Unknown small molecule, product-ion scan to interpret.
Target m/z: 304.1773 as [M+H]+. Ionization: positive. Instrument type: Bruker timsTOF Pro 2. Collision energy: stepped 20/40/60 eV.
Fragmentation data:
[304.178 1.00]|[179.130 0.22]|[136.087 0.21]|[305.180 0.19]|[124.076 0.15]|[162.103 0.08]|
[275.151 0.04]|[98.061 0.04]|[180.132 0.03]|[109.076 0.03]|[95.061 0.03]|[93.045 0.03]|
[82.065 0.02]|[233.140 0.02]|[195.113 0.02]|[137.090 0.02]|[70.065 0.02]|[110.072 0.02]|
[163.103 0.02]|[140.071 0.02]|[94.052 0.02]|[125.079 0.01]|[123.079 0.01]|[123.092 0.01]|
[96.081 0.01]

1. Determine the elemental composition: C15H21N5O2
2. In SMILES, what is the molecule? Cc1nccc(N2CCN(C(=O)C3CCC(=O)NC3)CC2)n1
